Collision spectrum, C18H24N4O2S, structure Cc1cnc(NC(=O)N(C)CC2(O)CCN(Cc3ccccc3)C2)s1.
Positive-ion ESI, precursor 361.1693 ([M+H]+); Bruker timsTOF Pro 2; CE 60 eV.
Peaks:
> 30 %: [141.0122; 91.0544]
5–30 %: [73.0109; 114.0012]
≤ 5 %: [84.0810; 113.0172]
CCS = 182.6
